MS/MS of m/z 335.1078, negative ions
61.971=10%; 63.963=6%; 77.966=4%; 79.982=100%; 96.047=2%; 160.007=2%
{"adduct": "[M-H]-", "candidate_formulas": "C16H20N2O4S (+2.1 ppm), C17H13FN6O (+4.7 ppm), C14H23ClFN2O2P (-5.6 ppm); 78 CHNOPSFCl formulas within 10 ppm", "formula": "C16H20N2O4S", "precursor_ion": "C16H19N2O4S-", "fragments": "79.982 H2NO2S-, 63.963 O2S-, 61.971 NOS-", "smiles": "CCc1ccc(CC)c(NC(=O)c2cc(S(N)(=O)=O)c(C)o2)c1", "name": "N-(2,5-diethylphenyl)-5-methyl-4-sulfamoylfuran-2-carboxamide", "instrument": "Bruker timsTOF Pro 2", "collision_energy": "40 eV", "ccs": "192.1"}
